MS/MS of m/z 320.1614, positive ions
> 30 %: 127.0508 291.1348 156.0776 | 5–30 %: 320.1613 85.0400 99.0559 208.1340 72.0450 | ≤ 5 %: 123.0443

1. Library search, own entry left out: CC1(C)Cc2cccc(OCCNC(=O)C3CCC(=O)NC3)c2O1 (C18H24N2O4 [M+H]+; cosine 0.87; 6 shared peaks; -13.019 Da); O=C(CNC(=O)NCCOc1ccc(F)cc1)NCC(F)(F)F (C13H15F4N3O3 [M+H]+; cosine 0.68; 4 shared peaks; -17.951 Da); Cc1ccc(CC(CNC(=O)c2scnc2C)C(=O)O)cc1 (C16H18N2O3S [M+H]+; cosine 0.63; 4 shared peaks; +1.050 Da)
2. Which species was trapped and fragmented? [M+H]+
3. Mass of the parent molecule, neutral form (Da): 319.1532
4. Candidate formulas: C11H24F3N3O2S (0.0 ppm), C16H21N3O4 (+2.9 ppm), C16H24ClF2NO (+8.4 ppm), C15H24F2NO2P (+8.9 ppm), C21H21NO2 (-9.7 ppm); 31 CHNOPSFCl formulas within 10 ppm
5. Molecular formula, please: C16H21N3O4
6. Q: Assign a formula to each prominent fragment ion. 291.1348 C15H19N2O4+; 156.0776 C6H10N3O2+; 127.0508 C5H7N2O2+; 99.0559 C4H7N2O+; 85.0400 C3H5N2O+
7. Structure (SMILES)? O1c2c(cccc2OCCNC(=O)C2CNC(=O)N2)CC1(C)C
8. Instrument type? Bruker timsTOF Pro 2
9. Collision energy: 20/40/60 eV combined
10. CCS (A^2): 172.0
